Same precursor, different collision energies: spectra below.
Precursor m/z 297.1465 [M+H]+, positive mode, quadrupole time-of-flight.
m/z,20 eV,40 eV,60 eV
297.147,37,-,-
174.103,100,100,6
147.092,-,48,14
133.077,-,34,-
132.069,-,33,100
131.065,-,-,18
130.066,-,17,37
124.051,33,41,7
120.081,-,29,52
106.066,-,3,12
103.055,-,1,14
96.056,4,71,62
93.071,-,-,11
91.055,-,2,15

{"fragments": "174.103 C10H12N3+; 124.051 C5H6N3O+; 96.056 C4H6N3+; 93.071 C7H9+; 91.055 C7H7+", "formula": "C15H16N6O", "smiles": "Cc1ccccc1-n1nccc1NC(=O)CCc1nnc[nH]1", "name": "N-[1-(2-methylphenyl)-1H-pyrazol-5-yl]-3-(4H-1,2,4-triazol-3-yl)propanamide"}
